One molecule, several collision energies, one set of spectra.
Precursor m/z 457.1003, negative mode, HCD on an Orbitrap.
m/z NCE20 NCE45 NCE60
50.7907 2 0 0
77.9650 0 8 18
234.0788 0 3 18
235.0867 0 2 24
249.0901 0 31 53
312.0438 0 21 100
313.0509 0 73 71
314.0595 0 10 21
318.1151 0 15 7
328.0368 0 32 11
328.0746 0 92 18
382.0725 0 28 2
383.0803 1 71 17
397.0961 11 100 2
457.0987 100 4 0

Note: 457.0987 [C21H21N4O4S2-] is the top peak at low CE, replaced by 312.0438 [C15H10N3O3S-] once the energy is high.
{"adduct": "[M-H]-", "fragments": "397.0961 C19H17N4O4S-, 328.0746 C16H14N3O3S-, 314.0595 C15H12N3O3S-, 312.0438 C15H10N3O3S-, 77.9650 NO2S-", "formula": "C21H22N4O4S2", "smiles": "COc1cccc2c(Nc3ccc(S(N)(=O)=O)cc3)cc(C(=O)N3CCSCC3)nc12", "name": "4-{[8-METHOXY-2-(THIOMORPHOLINE-4-CARBONYL)QUINOLIN-4-YL]AMINO}BENZENE-1-SULFONAMIDE"}
